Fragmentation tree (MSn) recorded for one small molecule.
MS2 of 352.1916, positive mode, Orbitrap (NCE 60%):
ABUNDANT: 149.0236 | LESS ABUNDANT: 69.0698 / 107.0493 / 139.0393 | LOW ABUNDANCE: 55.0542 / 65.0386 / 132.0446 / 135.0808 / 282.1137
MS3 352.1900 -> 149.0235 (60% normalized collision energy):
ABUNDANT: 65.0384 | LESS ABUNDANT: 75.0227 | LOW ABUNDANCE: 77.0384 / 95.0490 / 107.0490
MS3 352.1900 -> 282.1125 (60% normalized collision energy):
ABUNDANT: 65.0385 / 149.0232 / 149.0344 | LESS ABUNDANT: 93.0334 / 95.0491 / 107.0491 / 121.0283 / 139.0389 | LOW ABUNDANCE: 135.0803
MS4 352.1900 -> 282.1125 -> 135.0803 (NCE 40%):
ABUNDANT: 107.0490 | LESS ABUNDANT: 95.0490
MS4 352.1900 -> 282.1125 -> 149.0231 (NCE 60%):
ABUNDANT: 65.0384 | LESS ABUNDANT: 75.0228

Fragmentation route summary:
C22H26NO3+ -(C14H21N)-> C8H5O3+
C22H26NO3+ -(C5H10)-> C17H16NO3+ -(C9H11N)-> C8H5O3+
What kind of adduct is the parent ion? [M+H]+. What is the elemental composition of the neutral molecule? C22H25NO3. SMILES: CC1(C)CCC(C)(C)c2cc(NC(=O)c3ccc(C(=O)O)cc3)ccc21. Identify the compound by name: Tamibarotene.
